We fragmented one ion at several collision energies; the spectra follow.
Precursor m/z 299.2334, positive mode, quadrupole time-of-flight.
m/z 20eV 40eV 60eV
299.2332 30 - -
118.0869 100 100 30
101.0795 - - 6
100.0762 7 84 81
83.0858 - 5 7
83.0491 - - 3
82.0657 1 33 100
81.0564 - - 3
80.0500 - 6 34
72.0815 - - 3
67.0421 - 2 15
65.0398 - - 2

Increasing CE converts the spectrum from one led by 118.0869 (C5H12NO2+) to one led by 82.0657 (C5H8N+).
- Adduct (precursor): [M+H]+
- Which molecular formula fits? C16H30N2O3
- Proposed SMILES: CC(C)C1CCCC(NC(=O)N2CC(O)CC2CO)CC1
